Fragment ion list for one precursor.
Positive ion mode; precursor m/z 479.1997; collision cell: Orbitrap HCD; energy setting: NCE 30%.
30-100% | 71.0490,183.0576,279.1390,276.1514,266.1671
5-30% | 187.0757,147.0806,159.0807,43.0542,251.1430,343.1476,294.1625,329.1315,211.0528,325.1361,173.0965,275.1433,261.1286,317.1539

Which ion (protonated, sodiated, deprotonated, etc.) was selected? [M+H]+
Which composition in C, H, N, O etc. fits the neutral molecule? C26H32ClFO5
Structure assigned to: clobetasone butyrate
Identify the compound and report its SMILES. CCCC(=O)OC1(C(=O)CCl)C(C)CC2C3CCC4=CC(=O)C=CC4(C)C3(F)C(=O)CC21C
